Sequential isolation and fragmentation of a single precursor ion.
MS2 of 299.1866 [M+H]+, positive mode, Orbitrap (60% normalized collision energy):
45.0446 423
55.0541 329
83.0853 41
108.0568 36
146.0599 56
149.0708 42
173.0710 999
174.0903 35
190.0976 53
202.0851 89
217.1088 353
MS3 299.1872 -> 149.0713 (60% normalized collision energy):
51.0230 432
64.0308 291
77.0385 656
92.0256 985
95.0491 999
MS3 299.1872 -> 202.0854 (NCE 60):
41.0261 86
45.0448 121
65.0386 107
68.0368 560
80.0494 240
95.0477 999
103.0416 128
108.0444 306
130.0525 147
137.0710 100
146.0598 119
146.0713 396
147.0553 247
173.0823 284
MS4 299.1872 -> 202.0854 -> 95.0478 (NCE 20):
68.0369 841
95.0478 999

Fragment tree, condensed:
C17H23N4O+ -(C7H13)-> C10H10N4O+ -(C6H5NO)-> C4H5N3+
formula	C17H22N4O
smiles	COc1ccc(Nc2cc(NC3CCCCC3)ncn2)cc1
name	VUT-MK142
